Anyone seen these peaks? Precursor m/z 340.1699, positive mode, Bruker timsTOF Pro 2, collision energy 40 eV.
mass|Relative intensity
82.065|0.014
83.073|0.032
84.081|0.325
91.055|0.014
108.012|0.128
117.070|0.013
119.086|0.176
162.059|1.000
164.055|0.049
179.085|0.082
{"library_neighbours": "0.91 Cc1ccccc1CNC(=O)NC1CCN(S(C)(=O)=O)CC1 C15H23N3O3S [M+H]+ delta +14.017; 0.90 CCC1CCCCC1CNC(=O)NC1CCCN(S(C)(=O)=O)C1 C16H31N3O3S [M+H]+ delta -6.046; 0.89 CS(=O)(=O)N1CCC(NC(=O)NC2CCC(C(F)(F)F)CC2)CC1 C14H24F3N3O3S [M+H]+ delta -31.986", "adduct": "[M+H]+", "neutral_mass": "339.1617", "candidate_formulas": "C16H25N3O3S (+2.8 ppm), C14H22FN7S (-4.5 ppm), C19H21F4N (+4.7 ppm), C13H23F2N3O5 (+6.0 ppm), C11H23F2N7OS (-7.8 ppm); 41 CHNOPSFCl formulas within 10 ppm", "formula": "C16H25N3O3S", "diagnostic_ions": "84.081 = tetrahydropyridinium (piperidine type)", "rdbe": "6", "smiles": "Cc1ccccc1CCNC(=O)NC1CCCN(S(C)(=O)=O)C1"}
